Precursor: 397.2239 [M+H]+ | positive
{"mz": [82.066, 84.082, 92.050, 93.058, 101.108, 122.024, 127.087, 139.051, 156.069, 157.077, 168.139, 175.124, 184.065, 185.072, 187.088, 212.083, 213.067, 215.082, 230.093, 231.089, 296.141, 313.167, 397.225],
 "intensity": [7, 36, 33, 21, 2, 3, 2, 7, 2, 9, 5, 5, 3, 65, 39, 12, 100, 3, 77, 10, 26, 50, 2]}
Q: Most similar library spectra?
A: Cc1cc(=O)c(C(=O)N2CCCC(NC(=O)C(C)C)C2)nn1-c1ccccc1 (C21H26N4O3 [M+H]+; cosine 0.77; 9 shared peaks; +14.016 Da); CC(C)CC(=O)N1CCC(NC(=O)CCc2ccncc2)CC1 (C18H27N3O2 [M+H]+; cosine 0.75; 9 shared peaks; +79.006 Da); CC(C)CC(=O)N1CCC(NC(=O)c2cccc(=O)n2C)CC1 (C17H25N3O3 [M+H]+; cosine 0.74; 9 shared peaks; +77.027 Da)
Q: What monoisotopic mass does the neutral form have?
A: 396.2161
Q: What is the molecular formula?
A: C22H28N4O3
Q: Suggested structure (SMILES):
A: CC(C)CC(=O)N1CCC(NC(=O)c2ncccc2OCc2ccncc2)CC1
Q: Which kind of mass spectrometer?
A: Bruker timsTOF Pro 2
Q: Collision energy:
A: 40 eV
Q: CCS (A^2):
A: 189.8
